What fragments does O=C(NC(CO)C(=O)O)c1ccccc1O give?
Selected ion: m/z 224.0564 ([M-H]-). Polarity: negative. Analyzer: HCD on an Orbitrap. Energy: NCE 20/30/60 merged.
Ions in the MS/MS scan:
41.9982	43
65.0393	20
93.0342	999
118.0296	23
135.0449	26
136.0401	30
137.0243	191
150.0557	352
162.0557	672
176.0350	40
180.0663	57
194.0453	292
224.0556	208
